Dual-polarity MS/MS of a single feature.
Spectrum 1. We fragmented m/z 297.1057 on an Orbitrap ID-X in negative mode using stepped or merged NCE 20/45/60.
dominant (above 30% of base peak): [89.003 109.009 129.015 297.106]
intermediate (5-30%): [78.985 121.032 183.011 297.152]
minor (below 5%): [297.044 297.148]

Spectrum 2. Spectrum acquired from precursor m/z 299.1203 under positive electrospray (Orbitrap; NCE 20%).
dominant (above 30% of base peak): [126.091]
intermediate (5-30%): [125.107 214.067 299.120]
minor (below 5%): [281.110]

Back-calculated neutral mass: 298.1130 from 297.1057 as [M-H]-; 298.1130 from 299.1203 as [M+H]+.
{"formula": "C14H16F2N2O3", "fragments": "from the [M-H]- precursor, 129.015 C6H3F2O-, 109.009 C6H2FO-, 89.003 C6HO-", "smiles": "CC(CN1CCCC1=O)NC(=O)c1c(F)ccc(O)c1F"}
